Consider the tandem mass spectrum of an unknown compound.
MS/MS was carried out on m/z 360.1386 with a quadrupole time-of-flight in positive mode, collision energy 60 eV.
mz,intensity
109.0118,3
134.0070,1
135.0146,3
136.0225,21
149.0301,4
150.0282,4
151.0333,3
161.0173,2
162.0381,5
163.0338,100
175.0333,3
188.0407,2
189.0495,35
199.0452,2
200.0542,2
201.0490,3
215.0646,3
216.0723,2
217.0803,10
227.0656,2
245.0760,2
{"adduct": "[M+H]+", "neutral_mass": "359.1304", "precursor_ion": "C18H22N3O3S+", "fragments": "189.0495 C10H9N2S+; 163.0338 C8H7N2S+; 136.0225 C7H6NS+", "formula": "C18H21N3O3S", "rdbe": "10", "groups": "carboxylic acid; amide; aniline nitrogen; benzene ring; piperidine; pyrrolidine; thiazole", "smiles": "O=C(O)C1CCCN1C(=O)C1CCN(c2nc3ccccc3s2)CC1"}
